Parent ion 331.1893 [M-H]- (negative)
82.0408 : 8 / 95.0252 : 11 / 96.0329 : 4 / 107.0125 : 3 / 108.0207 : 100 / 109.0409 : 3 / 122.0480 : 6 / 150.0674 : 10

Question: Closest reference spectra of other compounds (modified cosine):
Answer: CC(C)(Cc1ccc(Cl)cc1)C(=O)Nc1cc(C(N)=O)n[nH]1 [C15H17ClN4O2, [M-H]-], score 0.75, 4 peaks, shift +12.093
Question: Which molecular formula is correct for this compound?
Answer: C16H24N6O2
Question: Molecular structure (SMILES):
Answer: c1(NC(=O)N2CCC(c3nc(C)no3)CC2)ccnn1C(C)(C)C
Question: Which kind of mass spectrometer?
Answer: Bruker timsTOF Pro 2
Question: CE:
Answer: 60 eV
Question: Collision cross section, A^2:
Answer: 188.3
